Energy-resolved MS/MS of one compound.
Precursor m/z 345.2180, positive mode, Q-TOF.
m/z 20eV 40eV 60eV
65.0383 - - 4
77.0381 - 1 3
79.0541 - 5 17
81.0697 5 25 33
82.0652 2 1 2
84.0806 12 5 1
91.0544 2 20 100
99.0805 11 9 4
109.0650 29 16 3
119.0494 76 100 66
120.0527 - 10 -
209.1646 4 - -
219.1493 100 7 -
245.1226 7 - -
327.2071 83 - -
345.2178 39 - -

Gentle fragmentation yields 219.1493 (C13H19N2O+) as the main ion, while stronger fragmentation makes 91.0544 (C7H7+) the main ion.
adduct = [M+H]+
fragments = 327.2071 C20H27N2O2+, 219.1493 C13H19N2O+, 119.0494 C8H7O+, 109.0650 C7H9O+, 99.0805 C6H11O+, 91.0544 C7H7+, 84.0806 C5H10N+, 81.0697 C6H9+
formula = C20H28N2O3
smiles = Cc1ccccc1C(=O)NC1CCN(C(=O)C2(O)CCCCC2)CC1
